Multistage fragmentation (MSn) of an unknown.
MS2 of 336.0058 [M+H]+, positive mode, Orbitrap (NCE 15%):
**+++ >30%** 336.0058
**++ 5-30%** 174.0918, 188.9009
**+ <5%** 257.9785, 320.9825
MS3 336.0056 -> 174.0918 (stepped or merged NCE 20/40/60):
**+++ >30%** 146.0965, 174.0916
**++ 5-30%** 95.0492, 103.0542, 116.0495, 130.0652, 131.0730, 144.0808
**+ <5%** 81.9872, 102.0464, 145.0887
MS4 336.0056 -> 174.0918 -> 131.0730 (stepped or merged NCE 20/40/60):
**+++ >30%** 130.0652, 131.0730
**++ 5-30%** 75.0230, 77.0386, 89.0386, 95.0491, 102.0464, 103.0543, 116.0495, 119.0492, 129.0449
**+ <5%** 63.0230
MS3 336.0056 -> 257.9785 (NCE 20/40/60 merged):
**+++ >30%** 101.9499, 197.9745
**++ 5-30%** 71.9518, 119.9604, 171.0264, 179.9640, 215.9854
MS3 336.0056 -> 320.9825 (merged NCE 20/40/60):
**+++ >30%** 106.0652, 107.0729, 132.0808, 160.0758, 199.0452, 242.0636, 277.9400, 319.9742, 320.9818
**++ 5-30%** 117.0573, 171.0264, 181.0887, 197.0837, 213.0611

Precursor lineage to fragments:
C15H15BrNOS+ -(C4H3BrS)-> C11H12NO+ -(C2H3O)-> C9H9N+
C15H15BrNOS+ -(CH3)-> C14H12BrNOS+
{"formula": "C15H14BrNOS", "smiles": "CN(C)c1ccc(C=CC(=O)c2ccc(Br)s2)cc1"}
